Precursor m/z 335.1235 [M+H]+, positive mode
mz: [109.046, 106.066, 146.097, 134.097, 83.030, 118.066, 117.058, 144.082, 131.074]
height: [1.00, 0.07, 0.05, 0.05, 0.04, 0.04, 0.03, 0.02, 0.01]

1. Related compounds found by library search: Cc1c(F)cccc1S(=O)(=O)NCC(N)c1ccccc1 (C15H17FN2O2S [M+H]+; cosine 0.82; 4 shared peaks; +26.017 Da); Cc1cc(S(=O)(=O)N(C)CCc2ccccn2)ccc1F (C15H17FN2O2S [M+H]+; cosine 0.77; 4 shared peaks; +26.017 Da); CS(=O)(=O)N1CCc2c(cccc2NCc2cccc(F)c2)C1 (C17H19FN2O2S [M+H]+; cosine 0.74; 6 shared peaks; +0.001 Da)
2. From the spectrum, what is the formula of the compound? C17H19FN2O2S
3. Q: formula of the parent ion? C17H20FN2O2S+
4. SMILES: O=S(=O)(Cc1ccccc1F)NCC1(c2ccccn2)CCC1
5. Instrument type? Bruker timsTOF Pro 2
6. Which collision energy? 40 eV
